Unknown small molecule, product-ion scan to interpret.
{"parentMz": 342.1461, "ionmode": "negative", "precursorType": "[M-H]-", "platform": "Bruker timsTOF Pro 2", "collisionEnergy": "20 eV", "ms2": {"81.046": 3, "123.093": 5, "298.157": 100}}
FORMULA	C18H21N3O4
GROUPS	carboxylic acid; amide; benzene ring; pyrazole
SMILES	Cc1c(C(=O)NC(C(=O)O)c2ccc3c(c2)CCO3)cnn1C(C)C
